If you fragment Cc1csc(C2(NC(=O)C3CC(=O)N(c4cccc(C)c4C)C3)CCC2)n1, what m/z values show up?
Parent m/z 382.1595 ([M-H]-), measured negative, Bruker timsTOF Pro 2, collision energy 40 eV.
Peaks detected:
**major, > 30 %** 179.0286 [C8H7N2OS-]
**moderate, 5–30 %** 98.0074 [C4H4NS-], 174.0923 [C11H12NO-], 202.0877 [C12H12NO2-], 221.0388 [C10H9N2O2S-], 354.1291 [C19H20N3O2S-]
**minor, ≤ 5 %** 97.0298 [C5H5O2-], 214.0874 [C13H12NO2-], 249.0707
Collision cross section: 201.8
